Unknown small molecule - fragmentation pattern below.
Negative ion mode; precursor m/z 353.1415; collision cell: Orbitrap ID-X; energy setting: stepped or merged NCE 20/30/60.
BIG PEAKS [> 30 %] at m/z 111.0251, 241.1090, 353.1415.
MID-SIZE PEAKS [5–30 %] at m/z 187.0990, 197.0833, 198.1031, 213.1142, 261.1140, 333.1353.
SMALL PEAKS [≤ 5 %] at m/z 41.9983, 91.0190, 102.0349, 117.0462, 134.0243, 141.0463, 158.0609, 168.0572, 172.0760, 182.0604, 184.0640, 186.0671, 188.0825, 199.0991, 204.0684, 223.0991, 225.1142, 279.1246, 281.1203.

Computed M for [M-H]-: 353.1415 + 1.0073 = 354.1488
34 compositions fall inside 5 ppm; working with C19H19FN4O2 (-1.2 ppm; RDBE 12).
Candidate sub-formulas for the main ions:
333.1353 C19H17N4O2-, loss of hydrogen fluoride (FH)
261.1140 C16H13N4-, loss of C3H5FO2
241.1090 C13H13N4O-, loss of C6H5FO
213.1142 C12H13N4-, loss of C7H5FO2
197.0833 C11H9N4-, loss of C8H9FO2
187.0990 C10H11N4-, loss of C9H7FO2
111.0251 C6H4FO-, loss of C13H14N4O
Cleavage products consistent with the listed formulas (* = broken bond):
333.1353 *c1ccccc1OC(C)C(=O)Nc1ccccc1-c1n[nH]c(CC)n1
241.1090 *C(C)C(=O)Nc1ccccc1-c1n[nH]c(CC)n1
187.0990 *Nc1ccccc1-c1n[nH]c(CC)n1
111.0251 *Oc1ccccc1F
This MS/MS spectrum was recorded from CCc1nc(-c2ccccc2NC(=O)C(C)Oc2ccccc2F)n[nH]1, which has the formula C19H19FN4O2.
